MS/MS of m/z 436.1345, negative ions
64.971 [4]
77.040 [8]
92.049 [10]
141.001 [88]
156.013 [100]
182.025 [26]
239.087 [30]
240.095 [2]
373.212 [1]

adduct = [M+HCOO]-
neutral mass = 391.1366
formula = C19H22FN3O3S
fragments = 156.013 C6H6NO2S-; 141.001 C6H5O2S-; 92.049 C6H6N-; 77.040 C6H5-; 64.971 HO2S-
groups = sulfonamide; urea; benzene ring; aryl fluoride
smiles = O=C(NCc1ccc(F)cc1)N1CCCN(S(=O)(=O)c2ccccc2)CC1
instrument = Bruker timsTOF Pro 2
collision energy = 60 eV
ccs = 192.1
